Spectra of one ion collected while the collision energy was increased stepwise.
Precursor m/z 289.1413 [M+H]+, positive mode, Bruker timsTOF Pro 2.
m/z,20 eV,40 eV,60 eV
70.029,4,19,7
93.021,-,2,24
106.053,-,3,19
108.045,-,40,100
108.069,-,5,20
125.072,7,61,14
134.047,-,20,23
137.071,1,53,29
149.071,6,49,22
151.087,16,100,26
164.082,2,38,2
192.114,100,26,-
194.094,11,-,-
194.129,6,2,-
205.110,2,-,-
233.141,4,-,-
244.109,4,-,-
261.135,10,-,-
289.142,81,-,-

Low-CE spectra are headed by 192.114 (C10H14N3O+); high-CE spectra are headed by 108.045 (C6H6NO+).
Fragment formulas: 194.094 C9H12N3O2+, 192.114 C10H14N3O+, 164.082 C8H10N3O+, 151.087 C8H11N2O+, 149.071 C8H9N2O+, 137.071 C7H9N2O+, 134.047 C5H4N5+, 125.072 C6H9N2O+
Write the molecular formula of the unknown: C13H16N6O2
Assigned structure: n1ccc(OC)cc1N1CCN(C(=O)c2c[nH]nn2)CC1
